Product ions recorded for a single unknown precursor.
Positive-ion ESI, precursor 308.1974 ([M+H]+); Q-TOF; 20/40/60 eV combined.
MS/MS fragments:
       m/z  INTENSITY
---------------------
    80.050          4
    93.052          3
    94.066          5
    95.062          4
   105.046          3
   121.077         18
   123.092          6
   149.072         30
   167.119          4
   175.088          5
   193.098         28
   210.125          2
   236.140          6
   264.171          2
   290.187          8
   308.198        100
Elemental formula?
C16H25N3O3
Annotated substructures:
amide, pyrazole
SMILES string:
CCOC1CC(NC(=O)c2c3c(nn2C)C(C)OC(C)C3)C1
